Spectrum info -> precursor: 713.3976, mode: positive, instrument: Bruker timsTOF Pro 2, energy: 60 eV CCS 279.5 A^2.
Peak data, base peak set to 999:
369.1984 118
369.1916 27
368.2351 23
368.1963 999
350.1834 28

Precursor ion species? [2M+Na]+
What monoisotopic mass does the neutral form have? 345.2052
Neutral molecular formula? C19H27N3O3
